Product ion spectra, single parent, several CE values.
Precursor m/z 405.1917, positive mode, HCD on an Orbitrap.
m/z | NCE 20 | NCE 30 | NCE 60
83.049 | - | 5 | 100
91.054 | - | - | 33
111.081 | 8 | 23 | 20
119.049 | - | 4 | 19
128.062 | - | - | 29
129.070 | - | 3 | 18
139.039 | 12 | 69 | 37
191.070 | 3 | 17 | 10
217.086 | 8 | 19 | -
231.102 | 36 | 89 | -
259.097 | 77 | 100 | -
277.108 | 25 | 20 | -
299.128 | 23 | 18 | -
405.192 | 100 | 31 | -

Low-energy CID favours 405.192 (C22H29O7+), whereas high-energy CID favours 83.049 (C5H7O+).
Ion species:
[M+H]+
Which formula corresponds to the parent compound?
C22H28O7
Which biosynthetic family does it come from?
Polyketides; Linear polyketides
Identify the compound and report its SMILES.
COc1cc(=O)oc(C=CC=CC=CC2OC3OC(C)C(C)(O)C3(C)C2O)c1C
Name:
Asteltoxin C
Where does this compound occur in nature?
Pochonia bulbillosa
